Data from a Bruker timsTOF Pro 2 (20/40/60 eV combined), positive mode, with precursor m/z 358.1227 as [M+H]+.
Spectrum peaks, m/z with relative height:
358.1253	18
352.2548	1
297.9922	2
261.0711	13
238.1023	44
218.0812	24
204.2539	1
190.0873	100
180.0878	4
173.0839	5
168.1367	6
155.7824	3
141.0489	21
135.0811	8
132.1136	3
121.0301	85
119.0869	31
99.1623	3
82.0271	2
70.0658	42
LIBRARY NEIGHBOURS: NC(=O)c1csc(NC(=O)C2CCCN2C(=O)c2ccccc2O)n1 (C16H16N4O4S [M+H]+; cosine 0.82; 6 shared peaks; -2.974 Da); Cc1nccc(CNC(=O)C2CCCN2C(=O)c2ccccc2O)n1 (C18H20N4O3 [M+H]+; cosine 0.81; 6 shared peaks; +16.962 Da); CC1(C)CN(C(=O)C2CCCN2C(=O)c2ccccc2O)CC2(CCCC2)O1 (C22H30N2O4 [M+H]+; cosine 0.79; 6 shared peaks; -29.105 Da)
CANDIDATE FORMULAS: C18H19N3O3S (+2.0 ppm), C15H17F6NO2 (-2.6 ppm), C20H17F2NO3 (-6.2 ppm), C11H16FN9O2S (+6.3 ppm); 85 CHNOPSFCl formulas within 10 ppm
FORMULA: C18H19N3O3S
FRAGMENTS: 238.1023 C11H16N3OS+; 190.0873 C11H12NO2+; 121.0301 C7H5O2+
DIAGNOSTIC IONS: 70.0658 = pyrrolinium (proline/pyrrolidine immonium)
GROUPS: amide; phenol; benzene ring; pyrrolidine; thiazole
SMILES: O=C(Nc1nc(C2CC2)cs1)C1CCCN1C(=O)c1ccccc1O
